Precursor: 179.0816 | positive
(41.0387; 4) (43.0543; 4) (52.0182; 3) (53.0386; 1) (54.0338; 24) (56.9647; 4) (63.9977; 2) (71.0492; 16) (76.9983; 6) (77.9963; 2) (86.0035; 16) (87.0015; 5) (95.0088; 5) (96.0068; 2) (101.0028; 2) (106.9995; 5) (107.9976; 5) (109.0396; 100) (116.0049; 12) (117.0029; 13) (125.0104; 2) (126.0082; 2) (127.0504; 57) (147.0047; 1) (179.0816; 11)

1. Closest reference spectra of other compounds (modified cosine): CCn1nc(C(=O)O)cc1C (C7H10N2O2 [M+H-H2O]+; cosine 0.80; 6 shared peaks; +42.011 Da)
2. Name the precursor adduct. [M+H-H2O]+
3. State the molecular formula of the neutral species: C9H12N2O3
4. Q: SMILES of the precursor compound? c1c(C(=O)O)nn(C)c1C1CCCO1
5. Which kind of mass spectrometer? Orbitrap ID-X, MSn scans merged into one pseudo-MS2
6. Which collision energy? stepped or merged NCE 20/40/45/60
